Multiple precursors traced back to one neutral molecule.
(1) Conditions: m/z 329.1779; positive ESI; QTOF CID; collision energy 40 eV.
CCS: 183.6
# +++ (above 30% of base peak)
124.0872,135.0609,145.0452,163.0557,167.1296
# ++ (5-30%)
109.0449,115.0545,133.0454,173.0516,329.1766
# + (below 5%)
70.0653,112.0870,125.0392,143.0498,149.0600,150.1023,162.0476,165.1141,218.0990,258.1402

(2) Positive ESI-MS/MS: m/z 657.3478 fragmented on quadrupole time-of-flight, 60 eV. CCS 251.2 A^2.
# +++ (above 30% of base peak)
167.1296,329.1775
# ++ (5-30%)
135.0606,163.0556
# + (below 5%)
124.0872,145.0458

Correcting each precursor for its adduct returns 328.1706 from 329.1779 as [M+H]+, 328.1703 from 657.3478 as [2M+H]+.
{"formula": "C18H21FN4O", "fragments": "from the [M+H]+ precursor, 167.1296 C8H15N4+, 163.0557 C10H8FO+, 145.0452 C10H6F+, 135.0609 C9H8F+, 124.0872 C6H10N3+", "smiles": "CC(C)c1nnc2n1CCN(C(=O)C1CC1c1ccc(F)cc1)C2"}
